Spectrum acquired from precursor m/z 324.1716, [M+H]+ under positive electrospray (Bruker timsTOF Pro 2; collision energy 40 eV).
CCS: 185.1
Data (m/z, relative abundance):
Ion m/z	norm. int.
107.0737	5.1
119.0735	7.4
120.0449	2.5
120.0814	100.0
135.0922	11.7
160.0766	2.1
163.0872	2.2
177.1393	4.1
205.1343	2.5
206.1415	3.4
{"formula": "C19H21N3O2", "smiles": "Cc1cccc(CCNC(=O)C(C)(C)Oc2ccc(C#N)cc2)n1"}
